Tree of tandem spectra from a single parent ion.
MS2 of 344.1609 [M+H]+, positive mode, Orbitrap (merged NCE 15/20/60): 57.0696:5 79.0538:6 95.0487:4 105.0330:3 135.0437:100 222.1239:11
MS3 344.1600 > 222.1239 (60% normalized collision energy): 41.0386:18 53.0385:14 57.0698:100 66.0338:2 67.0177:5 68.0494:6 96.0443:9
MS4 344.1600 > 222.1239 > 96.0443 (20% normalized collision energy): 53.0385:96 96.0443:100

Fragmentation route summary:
C18H22N3O4+ -(C7H6O2)-> C11H16N3O2+ -(C6H10N2O)-> C5H6NO+
{"formula": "C18H21N3O4", "smiles": "CC(C)(C)c1noc(C2CC(=O)N(Cc3ccc4c(c3)OCO4)C2)n1"}
